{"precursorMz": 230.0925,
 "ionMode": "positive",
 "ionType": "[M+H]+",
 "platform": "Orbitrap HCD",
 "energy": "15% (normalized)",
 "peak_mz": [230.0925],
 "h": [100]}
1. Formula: C12H11N3O2
2. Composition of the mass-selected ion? C12H12N3O2+
